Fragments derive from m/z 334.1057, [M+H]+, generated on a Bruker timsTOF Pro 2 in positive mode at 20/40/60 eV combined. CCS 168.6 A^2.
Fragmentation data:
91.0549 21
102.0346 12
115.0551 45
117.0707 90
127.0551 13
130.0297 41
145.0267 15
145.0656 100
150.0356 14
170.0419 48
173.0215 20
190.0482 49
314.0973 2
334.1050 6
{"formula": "C18H14F3NO2", "smiles": "O=C(NCCc1cc2ccccc2o1)c1ccccc1C(F)(F)F"}
